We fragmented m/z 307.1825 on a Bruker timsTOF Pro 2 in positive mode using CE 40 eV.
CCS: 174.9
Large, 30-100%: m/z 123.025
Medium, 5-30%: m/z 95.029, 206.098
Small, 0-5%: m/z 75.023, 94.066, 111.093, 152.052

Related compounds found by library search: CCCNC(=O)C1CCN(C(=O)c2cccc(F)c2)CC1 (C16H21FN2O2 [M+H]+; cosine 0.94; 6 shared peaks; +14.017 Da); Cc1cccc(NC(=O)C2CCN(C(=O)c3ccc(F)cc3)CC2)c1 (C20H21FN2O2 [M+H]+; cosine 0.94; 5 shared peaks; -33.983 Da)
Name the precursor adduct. [M+H]+
Which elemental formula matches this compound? C17H23FN2O2
Write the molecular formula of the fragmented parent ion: C17H24FN2O2+
Exercise: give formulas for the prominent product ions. 206.098 C12H13FNO+; 152.052 C8H7FNO+; 123.025 C7H4FO+; 95.029 C6H4F+
What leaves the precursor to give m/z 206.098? C5H11NO
Predicted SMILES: CC(C)CNC(=O)C1CCN(C(=O)c2cccc(F)c2)CC1
